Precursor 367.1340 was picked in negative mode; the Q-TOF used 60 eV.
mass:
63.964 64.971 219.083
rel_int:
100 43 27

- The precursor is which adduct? [M-H]-
- Candidate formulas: C17H24N2O5S (+1.9 ppm), C12H19F3N6O4 (-1.9 ppm), C13H26ClN4O4P (+8.8 ppm); 98 CHNOPSFCl formulas within 10 ppm
- Elemental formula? C17H24N2O5S
- Which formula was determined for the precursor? C17H23N2O5S-
- Structure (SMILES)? Cc1cc(C)c(S(=O)(=O)N2CCC3OCCN(C)C3C2)cc1C(=O)O
